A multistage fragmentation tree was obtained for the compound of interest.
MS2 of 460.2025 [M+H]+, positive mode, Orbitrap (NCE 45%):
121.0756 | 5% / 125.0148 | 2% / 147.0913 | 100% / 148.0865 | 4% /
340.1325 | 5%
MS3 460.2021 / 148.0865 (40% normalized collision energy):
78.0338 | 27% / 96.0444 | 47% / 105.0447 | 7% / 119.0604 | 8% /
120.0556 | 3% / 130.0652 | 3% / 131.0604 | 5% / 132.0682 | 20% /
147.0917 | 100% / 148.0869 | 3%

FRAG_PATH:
C25H27ClN7+, minus C17H17ClN4 gives C8H10N3+
Formula: C25H26ClN7
Class: Organoheterocyclic compounds > Diazinanes > Piperazines
Name: 1-{2-[(4-CHLOROPHENYL)METHYL]-5H,6H,7H,8H-[1,2,4]TRIAZOLO[3,2-B]QUINAZOLIN-9-YL}-4-(PYRIDIN-2-YL)PIPERAZINE
Smiles: Clc1ccc(Cc2nc3nc4c(c(N5CCN(c6ccccn6)CC5)n3n2)CCCC4)cc1
